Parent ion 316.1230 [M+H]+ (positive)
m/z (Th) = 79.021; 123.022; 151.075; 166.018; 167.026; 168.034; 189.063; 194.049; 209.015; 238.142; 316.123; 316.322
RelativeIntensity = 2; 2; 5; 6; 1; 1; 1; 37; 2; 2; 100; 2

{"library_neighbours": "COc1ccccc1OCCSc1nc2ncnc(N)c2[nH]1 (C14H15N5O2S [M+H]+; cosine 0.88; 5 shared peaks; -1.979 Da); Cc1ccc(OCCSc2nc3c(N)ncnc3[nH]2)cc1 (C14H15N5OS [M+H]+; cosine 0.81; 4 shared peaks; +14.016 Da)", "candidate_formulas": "C15H17N5OS (+1.1 ppm), C12H18FN5O2S (-2.5 ppm), C13H19FN3O3P (+2.9 ppm); 20 CHNOPSFCl formulas within 5 ppm", "formula": "C15H17N5OS", "fragments": "194.049 C7H8N5S+; 166.018 C5H4N5S+", "smiles": "Cc1ccc(OCCSc2nc3ncnc(N)c3[nH]2)cc1C", "instrument": "Orbitrap ID-X", "collision_energy": "NCE 20%"}
